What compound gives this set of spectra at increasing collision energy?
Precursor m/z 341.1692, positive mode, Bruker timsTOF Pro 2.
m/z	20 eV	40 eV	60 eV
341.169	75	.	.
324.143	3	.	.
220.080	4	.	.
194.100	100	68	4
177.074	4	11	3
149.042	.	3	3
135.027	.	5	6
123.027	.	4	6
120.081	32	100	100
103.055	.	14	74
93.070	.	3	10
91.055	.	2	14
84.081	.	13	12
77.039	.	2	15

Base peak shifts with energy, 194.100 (C11H16NS+) first, then 120.081 (C8H10N+) at the top of the ramp.
Note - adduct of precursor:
[M+H]+
Fragment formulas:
194.100 C11H16NS+; 177.074 C11H13S+; 120.081 C8H10N+; 103.055 C8H7+; 91.055 C7H7+; 84.081 C5H10N+; 77.039 C6H5+
Elemental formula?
C20H24N2OS
Identify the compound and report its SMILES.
NC(Cc1ccccc1)C(=O)N1CCC(CSc2ccccc2)C1
Any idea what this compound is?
(2S)-2-amino-3-phenyl-1-{3-[(phenylsulfanyl)methyl]pyrrolidin-1-yl}propan-1-one
